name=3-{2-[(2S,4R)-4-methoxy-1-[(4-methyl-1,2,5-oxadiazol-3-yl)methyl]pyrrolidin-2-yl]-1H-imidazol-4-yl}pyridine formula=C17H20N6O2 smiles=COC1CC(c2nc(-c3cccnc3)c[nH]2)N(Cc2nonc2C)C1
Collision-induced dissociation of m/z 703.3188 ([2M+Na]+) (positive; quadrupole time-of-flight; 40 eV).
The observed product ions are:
m/e                relative abundance Annotation
363.154            100                C17H20N6NaO2+
306.132            14
322.130            2                  C17H16N5O2+
Collision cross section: 238.1
